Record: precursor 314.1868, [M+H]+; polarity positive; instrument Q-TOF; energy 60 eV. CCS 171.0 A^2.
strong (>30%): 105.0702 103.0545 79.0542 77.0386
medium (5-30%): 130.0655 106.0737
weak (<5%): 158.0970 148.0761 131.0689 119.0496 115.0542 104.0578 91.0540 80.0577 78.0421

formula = C18H23N3O2
precursor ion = C18H24N3O2+
smiles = CCN(CCc1ccccc1)C(=O)Nc1c(C)noc1C1CC1
